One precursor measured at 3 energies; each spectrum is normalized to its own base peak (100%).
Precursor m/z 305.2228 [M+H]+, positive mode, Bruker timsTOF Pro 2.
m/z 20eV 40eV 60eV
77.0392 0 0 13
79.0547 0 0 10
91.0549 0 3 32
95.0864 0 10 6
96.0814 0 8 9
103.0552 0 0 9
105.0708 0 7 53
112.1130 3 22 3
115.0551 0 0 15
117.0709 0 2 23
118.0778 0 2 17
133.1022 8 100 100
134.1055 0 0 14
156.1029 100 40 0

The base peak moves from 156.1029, C8H14NO2+, at the lowest energy to 133.1022, C10H13+, at the highest.
Question: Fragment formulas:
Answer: 156.1029 C8H14NO2+, 133.1022 C10H13+, 118.0778 C9H10+, 117.0709 C9H9+, 115.0551 C9H7+, 112.1130 C7H14N+, 105.0708 C8H9+, 91.0549 C7H7+
Question: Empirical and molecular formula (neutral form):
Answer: C18H28N2O2
Question: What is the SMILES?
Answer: Cc1cc(C)c(CNC(=O)N2CCC(C)(CO)CC2)c(C)c1
